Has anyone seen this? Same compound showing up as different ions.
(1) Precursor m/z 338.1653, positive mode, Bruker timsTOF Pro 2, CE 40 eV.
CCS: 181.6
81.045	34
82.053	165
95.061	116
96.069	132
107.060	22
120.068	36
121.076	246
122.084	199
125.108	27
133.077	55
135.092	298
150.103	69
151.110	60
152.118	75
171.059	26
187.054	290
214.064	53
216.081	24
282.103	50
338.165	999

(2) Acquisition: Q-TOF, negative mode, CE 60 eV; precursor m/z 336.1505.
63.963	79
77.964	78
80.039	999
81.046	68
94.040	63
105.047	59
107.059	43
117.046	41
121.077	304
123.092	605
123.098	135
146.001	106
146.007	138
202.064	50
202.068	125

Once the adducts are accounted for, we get 337.1580 from 338.1653 as [M+H]+; 337.1578 from 336.1505 as [M-H]-.
1. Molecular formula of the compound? C15H23N5O2S
2. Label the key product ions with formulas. from the [M+H]+ precursor, 135.092 C8H11N2+, 122.084 C7H10N2+, 121.076 C7H9N2+, 96.069 C5H8N2+, 82.053 C4H6N2+
3. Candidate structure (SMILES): CC(C)Cn1cnc(S(=O)(=O)NCC2CCc3nccn3C2)c1
